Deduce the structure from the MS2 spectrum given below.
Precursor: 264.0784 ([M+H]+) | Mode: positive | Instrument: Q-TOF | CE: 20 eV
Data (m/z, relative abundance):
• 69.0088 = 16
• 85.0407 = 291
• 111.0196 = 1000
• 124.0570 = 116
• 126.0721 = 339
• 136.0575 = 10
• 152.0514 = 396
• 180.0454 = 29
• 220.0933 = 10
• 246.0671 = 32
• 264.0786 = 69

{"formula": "C12H10FN3O3", "groups": "amide; benzene ring; aryl fluoride", "smiles": "Cc1cc(F)cc(NC(=O)C(=O)Nc2ccon2)c1"}
